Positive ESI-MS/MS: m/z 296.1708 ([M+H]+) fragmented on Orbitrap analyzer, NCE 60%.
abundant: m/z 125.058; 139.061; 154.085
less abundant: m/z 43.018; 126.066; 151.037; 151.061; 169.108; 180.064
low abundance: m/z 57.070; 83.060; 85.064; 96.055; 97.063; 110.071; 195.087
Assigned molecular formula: C13H21N5O3
Determine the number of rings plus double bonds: 6
Which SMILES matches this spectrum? COc1ncnc(N(C)C)c1NC(=O)NC1(C)CCOC1
